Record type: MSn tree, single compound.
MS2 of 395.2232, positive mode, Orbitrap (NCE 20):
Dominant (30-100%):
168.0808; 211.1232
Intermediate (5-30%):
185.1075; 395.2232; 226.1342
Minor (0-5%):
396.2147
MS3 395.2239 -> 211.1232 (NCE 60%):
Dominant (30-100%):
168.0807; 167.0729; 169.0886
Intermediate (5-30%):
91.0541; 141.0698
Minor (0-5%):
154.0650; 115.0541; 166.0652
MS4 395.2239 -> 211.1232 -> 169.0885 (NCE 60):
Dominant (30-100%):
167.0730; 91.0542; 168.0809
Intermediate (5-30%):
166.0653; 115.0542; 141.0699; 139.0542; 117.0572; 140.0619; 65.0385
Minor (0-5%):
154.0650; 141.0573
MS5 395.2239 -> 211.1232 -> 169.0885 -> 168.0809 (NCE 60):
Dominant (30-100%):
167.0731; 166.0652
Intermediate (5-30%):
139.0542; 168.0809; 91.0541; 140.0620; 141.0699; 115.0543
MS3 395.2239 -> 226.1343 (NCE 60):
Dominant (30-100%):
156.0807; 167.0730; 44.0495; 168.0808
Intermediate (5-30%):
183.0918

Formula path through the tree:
C26H27N4+ -(C12H12N2)-> C14H15N2+ -(C2H4N)-> C12H11N+ -(H)-> C12H10N+
C26H27N4+ -(C12H11N)-> C14H16N3+
adduct: [M+H]+
formula: C26H26N4
class: Phenylpyridines
smiles: c1ccc(-c2ccc(CNCCNCc3ccc(-c4ccccn4)cc3)cc2)nc1
